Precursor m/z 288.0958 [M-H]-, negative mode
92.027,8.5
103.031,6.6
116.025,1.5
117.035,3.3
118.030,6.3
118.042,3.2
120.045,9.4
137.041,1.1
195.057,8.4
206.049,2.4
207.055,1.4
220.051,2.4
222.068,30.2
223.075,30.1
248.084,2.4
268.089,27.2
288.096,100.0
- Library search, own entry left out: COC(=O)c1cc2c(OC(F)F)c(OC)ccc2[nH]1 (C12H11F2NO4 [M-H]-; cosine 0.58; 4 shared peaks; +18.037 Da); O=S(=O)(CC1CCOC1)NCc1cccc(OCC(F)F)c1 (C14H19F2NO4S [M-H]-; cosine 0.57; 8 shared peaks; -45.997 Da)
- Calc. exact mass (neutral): 289.1027
- Determine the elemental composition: C15H13F2N3O
- SMILES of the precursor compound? N#Cc1ccnc(NCc2cccc(OCC(F)F)c2)c1
- Instrument: Bruker timsTOF Pro 2
- Collision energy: 20/40/60 eV combined
- Collision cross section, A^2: 167.6
